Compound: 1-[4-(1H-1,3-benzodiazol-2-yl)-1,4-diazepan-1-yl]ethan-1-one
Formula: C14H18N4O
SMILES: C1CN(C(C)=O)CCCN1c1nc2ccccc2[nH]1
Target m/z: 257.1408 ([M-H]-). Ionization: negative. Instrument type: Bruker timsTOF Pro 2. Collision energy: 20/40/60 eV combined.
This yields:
117.0460 (17);
131.0494 (8);
131.0600 (3);
132.0573 (28);
142.0406 (5);
158.0725 (70);
160.0866 (4);
215.1307 (58);
257.1415 (100)
Collision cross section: 161.6
